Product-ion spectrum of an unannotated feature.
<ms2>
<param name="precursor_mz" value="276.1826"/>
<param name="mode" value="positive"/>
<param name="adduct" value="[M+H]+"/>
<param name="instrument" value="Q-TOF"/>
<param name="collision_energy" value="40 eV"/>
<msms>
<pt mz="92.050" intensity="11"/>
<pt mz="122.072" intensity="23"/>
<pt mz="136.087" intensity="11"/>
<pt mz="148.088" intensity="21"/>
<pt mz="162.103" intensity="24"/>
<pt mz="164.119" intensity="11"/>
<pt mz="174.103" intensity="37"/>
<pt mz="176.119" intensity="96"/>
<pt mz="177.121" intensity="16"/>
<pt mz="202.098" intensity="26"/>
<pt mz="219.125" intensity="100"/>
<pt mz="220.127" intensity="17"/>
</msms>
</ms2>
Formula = C14H21N5O
Groups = urea, piperidine
Name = N-cyclopropyl-3-(5-cyclopropyl-1H-1,2,4-triazol-3-yl)piperidine-1-carboxamide
Smiles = O=C(NC1CC1)N1CCCC(c2n[nH]c(C3CC3)n2)C1
